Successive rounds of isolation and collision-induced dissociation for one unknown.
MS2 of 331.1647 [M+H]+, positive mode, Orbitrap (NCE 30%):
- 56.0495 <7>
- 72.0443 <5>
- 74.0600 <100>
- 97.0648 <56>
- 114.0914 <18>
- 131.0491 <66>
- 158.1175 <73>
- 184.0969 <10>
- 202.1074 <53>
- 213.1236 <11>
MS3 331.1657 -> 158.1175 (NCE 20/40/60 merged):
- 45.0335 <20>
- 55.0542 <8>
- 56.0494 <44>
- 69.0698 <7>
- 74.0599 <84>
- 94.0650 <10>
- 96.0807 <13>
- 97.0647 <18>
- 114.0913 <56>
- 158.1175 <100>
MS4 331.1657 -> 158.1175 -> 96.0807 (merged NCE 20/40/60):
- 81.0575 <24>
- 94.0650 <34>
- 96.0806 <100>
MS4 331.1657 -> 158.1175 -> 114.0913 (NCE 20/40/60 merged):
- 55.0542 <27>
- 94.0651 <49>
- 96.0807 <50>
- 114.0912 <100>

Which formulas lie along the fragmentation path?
C18H23N2O4+ -(C10H7NO2)-> C8H16NO2+ -(C2H6O2)-> C6H10N+
C18H23N2O4+ -(C10H7NO2)-> C8H16NO2+ -(C2H4O)-> C6H12NO+
formula	C18H22N2O4
smiles	O=C(NCc1coc2ccccc12)N1CCOC2(CCCOC2)C1
